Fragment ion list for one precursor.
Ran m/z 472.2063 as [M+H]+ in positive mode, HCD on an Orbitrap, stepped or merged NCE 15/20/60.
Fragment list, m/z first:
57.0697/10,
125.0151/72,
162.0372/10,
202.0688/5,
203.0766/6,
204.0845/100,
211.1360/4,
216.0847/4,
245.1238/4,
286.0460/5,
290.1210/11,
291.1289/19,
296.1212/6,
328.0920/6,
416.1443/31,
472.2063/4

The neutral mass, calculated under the [M+H]+ assumption, is 472.2063 - 1.0073 = 471.1990 Da.
Of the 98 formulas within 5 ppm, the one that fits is C27H34ClNO2S (-1.8 ppm, RDBE 11).
The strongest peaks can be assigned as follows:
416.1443 C23H27ClNO2S+, loss of butene (C4H8)
291.1289 C16H21NO2S+, loss of C11H14Cl
290.1210 C16H20NO2S+, loss of C11H15Cl
125.0151 C7H6Cl+, loss of C20H29NO2S; chlorobenzyl
57.0697 C4H9+, loss of C23H26ClNO2S; butyl cation
Suggested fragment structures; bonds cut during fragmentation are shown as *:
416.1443 *Sc1c(CC(C)(C)C(=O)O)n(Cc2ccc(Cl)cc2)c2ccc(C(C)C)cc12
291.1289 *Sc1c(CC(C)(C)C(=O)O)n(*)c2ccc(C(C)C)cc12
290.1210 *Sc1c(CC(C)(C)C(=O)O)n(*)c2ccc(C(C)C)cc12
125.0151 *Cc1ccc(Cl)cc1
Taken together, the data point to CC(C)c1ccc2c(c1)c(SC(C)(C)C)c(CC(C)(C)C(=O)O)n2Cc1ccc(Cl)cc1 (C27H34ClNO2S).
